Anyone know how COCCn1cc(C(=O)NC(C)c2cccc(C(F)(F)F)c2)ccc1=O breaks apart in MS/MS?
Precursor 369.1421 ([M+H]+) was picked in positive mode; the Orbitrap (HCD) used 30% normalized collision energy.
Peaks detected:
59.0491 Th, 43 [C3H7O+] | 150.0551 Th, 90 [C8H8NO2+] | 165.0661 Th, 616 [C8H9N2O2+] | 173.0576 Th, 184 [C9H8F3+] | 197.0923 Th, 97 [C9H13N2O3+] | 337.1163 Th, 999 [C17H16F3N2O2+] | 369.1421 Th, 67 [C18H20F3N2O3+]
